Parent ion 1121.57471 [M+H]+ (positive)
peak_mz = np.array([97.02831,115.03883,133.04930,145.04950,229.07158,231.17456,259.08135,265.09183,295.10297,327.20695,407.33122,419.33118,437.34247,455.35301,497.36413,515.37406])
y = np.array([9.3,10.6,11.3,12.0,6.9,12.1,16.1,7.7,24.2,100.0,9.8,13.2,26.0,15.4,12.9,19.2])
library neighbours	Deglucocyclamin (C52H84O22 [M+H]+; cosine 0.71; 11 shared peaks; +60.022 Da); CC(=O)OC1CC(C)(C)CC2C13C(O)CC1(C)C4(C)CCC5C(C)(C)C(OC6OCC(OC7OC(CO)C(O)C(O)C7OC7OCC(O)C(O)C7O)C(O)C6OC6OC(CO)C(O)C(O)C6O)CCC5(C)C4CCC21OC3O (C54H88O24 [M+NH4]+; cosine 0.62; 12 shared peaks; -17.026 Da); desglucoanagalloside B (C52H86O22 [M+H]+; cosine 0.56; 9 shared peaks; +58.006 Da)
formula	C54H88O24
np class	Terpenoids; Triterpenoids
smiles	OC1C(O)C(CO)OC(OC2C(OC3CCC4(C)C(CCC5(C)C4CCC46OCC7(C(O)CC54C)C(OC(C)=O)CC(C)(C)CC76)C3(C)CO)OCC(OC3OC(CO)C(O)C(O)C3OC3OCC(O)C(O)C3O)C2O)C1O
reported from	Anagallis arvensis
instrument	Orbitrap ID-X
collision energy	NCE 20
